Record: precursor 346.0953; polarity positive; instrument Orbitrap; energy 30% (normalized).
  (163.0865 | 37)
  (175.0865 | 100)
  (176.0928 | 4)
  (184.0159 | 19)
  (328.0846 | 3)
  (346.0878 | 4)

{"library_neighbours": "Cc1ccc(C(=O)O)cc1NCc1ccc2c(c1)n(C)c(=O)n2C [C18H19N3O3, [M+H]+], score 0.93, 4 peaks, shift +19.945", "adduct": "[M+H]+", "candidate_formulas": "C17H16ClN3O3 (0.0 ppm), C9H18Cl2FN7O2 (-0.8 ppm), C11H19F3N3O2PS (-2.2 ppm), C10H13ClFN9O2 (+4.5 ppm); 39 CHNOPSFCl formulas within 5 ppm", "formula": "C17H16ClN3O3", "fragments": "184.0159 C8H7ClNO2+; 175.0865 C10H11N2O+; 163.0865 C9H11N2O+", "smiles": "Cn1c(=O)n(C)c2cc(CNc3ccc(Cl)c(C(=O)O)c3)ccc21"}
